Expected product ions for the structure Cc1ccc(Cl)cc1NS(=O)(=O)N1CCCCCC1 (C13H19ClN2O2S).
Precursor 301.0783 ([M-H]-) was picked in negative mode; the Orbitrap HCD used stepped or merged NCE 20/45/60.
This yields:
63.9618  8 <O2S-> / 64.9697  6 <HO2S-> / 139.0187  32
140.0266  2 <C7H7ClN-> / 140.9981  3 / 162.0589  8 <C6H12NO2S->
202.9806  8 <C7H6ClNO2S-> / 301.0782  100 <C13H18ClN2O2S->
